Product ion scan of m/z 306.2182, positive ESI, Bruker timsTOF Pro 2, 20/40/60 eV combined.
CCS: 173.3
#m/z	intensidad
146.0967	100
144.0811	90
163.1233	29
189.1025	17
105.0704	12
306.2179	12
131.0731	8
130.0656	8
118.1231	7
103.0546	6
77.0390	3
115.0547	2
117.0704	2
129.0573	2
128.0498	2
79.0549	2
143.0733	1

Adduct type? [M+H]+
Neutral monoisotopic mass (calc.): 305.2103
Formulas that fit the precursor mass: C17H27N3O2 (+2.0 ppm), C15H32NO3P (-3.5 ppm), C10H24FN9O (+7.0 ppm); 10 CHNOPSFCl formulas within 10 ppm
Which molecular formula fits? C17H27N3O2
Any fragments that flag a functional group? 77.0390 = phenyl
Which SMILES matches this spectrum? CCCC(CCO)NC(=O)NC1CN(C)Cc2ccccc21
Known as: 3-(1-hydroxyhexan-3-yl)-1-(2-methyl-1,2,3,4-tetrahydroisoquinolin-4-yl)urea
